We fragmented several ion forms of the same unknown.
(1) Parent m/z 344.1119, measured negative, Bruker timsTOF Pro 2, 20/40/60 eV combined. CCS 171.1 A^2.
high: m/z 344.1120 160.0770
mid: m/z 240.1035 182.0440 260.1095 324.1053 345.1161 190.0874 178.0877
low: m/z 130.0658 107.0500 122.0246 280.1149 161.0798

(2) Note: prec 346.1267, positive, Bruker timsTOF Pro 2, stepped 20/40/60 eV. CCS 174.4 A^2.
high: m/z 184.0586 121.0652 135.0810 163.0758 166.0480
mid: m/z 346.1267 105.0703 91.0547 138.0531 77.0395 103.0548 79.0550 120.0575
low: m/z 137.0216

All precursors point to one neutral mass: 345.1192 from 344.1119 as [M-H]-, 345.1194 from 346.1267 as [M+H]+.
Formula	C16H18F3NO4
Fragments	from the [M-H]- precursor, 324.1053 C16H16F2NO4-, 260.1095 C15H15FNO2-, 240.1035 C15H14NO2-, 182.0440 C6H7F3NO2-, 160.0770 C10H10NO-
Smiles	COc1cccc(CCC(=O)N2CC(C(=O)O)C(C(F)(F)F)C2)c1
